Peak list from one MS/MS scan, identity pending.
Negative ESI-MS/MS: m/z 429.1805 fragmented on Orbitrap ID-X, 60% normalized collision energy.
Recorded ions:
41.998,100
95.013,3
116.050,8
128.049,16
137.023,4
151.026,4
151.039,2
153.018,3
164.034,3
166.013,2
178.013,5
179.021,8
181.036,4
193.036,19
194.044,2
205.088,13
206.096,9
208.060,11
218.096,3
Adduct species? [M-H]-
exact_mass_neutral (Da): 430.1893
Molecular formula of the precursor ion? C26H25N2O4-
Which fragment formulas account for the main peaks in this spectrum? 193.036 C9H7NO4-; 128.049 C9H6N-; 41.998 CNO-
The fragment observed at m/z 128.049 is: C9H6N-
Seeing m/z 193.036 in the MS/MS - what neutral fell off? C17H18N
Peaks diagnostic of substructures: 41.998 = cyanate
So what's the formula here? C26H26N2O4
Rings/DBs: 15
Chemical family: Organoheterocyclic compounds / Indoles and derivatives
Which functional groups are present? amide; methoxy; benzene ring; indole
Inferred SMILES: COc1cc(C(=O)NCC(c2ccccc2)c2c[nH]c3ccccc23)cc(OC)c1OC
